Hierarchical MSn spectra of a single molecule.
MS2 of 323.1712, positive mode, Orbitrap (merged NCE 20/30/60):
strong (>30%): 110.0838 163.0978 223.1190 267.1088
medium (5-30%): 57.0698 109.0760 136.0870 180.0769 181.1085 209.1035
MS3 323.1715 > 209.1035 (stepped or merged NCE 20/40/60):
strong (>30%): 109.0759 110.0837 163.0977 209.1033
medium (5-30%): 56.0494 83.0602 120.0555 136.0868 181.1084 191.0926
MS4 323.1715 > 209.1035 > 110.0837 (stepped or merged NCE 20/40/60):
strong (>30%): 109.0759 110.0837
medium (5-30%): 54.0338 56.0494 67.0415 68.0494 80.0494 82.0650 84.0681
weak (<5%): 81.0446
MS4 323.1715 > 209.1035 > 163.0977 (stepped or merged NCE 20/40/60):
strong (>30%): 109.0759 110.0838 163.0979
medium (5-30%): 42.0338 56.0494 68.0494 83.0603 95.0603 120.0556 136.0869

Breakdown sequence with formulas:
C15H23N4O4+ -(C6H10O2)-> C9H13N4O2+ -(C3H3N2O2)-> C6H10N2+
C15H23N4O4+ -(C6H10O2)-> C9H13N4O2+ -(CH2O2)-> C8H11N4+
Adduct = [M+H]+
Formula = C15H22N4O4
Smiles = COC(=O)c1cncc(N2CCN(C(=O)OC(C)(C)C)CC2)n1
